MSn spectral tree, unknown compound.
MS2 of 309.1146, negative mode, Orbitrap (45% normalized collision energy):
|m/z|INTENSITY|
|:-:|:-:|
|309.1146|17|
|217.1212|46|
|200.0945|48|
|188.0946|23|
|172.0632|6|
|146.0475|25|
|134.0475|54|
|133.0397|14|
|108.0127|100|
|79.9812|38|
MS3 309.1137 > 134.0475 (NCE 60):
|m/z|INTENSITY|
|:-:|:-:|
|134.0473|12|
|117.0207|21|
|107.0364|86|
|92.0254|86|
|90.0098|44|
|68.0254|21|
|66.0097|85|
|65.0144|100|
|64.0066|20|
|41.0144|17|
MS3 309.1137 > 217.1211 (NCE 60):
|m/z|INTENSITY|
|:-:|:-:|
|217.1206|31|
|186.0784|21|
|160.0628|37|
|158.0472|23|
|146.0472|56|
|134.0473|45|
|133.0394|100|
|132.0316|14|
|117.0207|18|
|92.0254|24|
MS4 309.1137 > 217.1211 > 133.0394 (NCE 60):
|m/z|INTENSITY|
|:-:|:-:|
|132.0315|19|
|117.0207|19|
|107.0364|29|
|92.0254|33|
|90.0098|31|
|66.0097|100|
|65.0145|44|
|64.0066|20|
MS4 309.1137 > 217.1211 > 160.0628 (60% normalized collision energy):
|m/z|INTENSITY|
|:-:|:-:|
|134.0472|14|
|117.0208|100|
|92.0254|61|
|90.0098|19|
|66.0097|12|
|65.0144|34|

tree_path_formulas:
C12H17N6O2S- -(C7H13NO2S)-> C5H4N5-
C12H17N6O2S- -(C2H4O2S)-> C10H13N6- -(C5H10N)-> C5H3N5-
C12H17N6O2S- -(C2H4O2S)-> C10H13N6- -(C3H7N)-> C7H6N5-
1. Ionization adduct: [M-H]-
2. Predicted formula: C12H18N6O2S
3. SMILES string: CCS(=O)(=O)NC1CCN(c2ncnc3nc[nH]c23)CC1
